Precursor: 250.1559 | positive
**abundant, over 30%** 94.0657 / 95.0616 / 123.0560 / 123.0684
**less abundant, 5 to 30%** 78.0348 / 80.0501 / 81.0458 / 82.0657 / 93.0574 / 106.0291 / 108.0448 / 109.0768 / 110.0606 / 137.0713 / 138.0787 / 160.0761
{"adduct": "[M+H]+", "neutral_mass": "249.1477", "candidate_formulas": "C10H20FN3O3 (-1.0 ppm), C13H19N3O2 (+3.6 ppm), C12H24ClNO2 (-3.7 ppm), C8H20ClN7 (+7.0 ppm); 6 CHNOPSFCl formulas within 10 ppm", "formula": "C13H19N3O2", "fragments": "123.0684 C7H9NO+; 123.0560 C6H7N2O+; 110.0606 C6H8NO+; 109.0768 C6H9N2+; 95.0616 C5H7N2+; 94.0657 C6H8N+; 80.0501 C5H6N+; 78.0348 C5H4N+", "groups": "lactam; secondary amine; pyridine", "smiles": "Cn1ccc(CNC2C(=O)NCC2(C)C)cc1=O", "instrument": "Bruker timsTOF Pro 2", "collision_energy": "60 eV"}
